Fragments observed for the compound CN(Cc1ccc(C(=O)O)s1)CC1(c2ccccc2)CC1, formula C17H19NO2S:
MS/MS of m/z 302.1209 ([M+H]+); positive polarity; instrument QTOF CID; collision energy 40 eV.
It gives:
91.0546 100 C7H7+
103.0546 99 C8H7+
113.0061 27 C5H5OS+
115.0548 9 C9H7+
116.0625 23 C9H8+
129.0703 22 C10H9+
131.0859 82 C10H11+
141.0008 95 C6H5O2S+
Collision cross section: 167.9
